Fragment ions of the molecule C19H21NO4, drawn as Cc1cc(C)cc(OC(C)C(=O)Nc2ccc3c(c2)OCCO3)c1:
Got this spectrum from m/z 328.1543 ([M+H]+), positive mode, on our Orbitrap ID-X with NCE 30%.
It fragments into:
{121.1012, 7%} [C9H13+];{123.0805, 3%} [C8H11O+];{149.0962, 100%} [C10H13O+];{151.0629, 4%} [C8H9NO2+];{152.0707, 26%} [C8H10NO2+];{161.0599, 7%} [C10H9O2+];{163.0755, 8%} [C10H11O2+];{178.0865, 38%} [C10H12NO2+];{206.0814, 47%} [C11H12NO3+];{207.0894, 8%} [C11H13NO3+]
